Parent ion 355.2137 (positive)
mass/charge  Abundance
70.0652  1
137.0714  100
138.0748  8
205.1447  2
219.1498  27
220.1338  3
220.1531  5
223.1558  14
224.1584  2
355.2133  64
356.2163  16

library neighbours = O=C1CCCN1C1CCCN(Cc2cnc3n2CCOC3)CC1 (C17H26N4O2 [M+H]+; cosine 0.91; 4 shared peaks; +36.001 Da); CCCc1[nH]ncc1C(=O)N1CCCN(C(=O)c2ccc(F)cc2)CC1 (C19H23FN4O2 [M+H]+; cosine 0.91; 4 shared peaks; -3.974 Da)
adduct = [M+H]+
formula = C20H26N4O2
fragments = 223.1558 C11H19N4O+, 219.1498 C13H19N2O+, 137.0714 C7H9N2O+
smiles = CC(C)c1[nH]ncc1C(=O)NC1CCN(C(=O)CCc2ccccc2)C1
instrument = Bruker timsTOF Pro 2
collision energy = 20 eV
ccs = 187.9
